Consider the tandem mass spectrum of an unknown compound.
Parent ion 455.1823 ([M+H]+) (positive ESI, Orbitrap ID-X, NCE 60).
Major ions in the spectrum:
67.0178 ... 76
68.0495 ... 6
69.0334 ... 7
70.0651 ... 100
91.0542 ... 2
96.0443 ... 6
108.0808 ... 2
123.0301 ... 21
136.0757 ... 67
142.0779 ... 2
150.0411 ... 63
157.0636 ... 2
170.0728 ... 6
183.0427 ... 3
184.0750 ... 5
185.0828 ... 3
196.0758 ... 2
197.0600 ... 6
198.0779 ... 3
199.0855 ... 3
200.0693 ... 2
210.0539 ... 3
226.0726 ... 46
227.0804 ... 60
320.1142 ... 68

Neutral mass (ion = [M+H]+): 455.1823 - 1.0073 = 454.1750 Da.
We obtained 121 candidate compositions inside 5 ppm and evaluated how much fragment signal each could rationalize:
C25H22N6O3 -0.7 ppm, 100%
C16H24FN10O3P -0.9 ppm, 100%
C21H26F3N4O2P +1.0 ppm, 100%
C20H23ClN10O +1.2 ppm, 100%
Tie-break: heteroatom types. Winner C25H22N6O3 (-0.7 ppm, RDBE 18); runner-up C20H23ClN10O needs more element kinds.
Annotated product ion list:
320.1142 C17H14N5O2+, loss of C8H9NO
226.0726 C11H8N5O+, loss of C14H15NO2
150.0411 C5H4N5O+, loss of C20H19NO2
136.0757 C8H10NO+, loss of C17H13N5O2
70.0651 C4H8N+, loss of C21H15N5O3; pyrrolinium (proline/pyrrolidine immonium)
69.0334 C4H5O+, loss of C21H18N6O2
67.0178 C4H3O+, loss of C21H20N6O2
On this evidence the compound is Tirabrutinib (C25H22N6O3), SMILES CC#CC(=O)N1CCC(n2c(=O)n(-c3ccc(Oc4ccccc4)cc3)c3c(N)ncnc32)C1.
